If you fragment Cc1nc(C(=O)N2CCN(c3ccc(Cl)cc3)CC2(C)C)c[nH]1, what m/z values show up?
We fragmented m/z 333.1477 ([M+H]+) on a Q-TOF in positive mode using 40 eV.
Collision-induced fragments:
strong (above 30% of base peak): 108.056, 109.040, 152.083 | medium (5-30%): 153.035 | weak (below 5%): 81.046, 152.027, 262.075
Collision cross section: 186.0
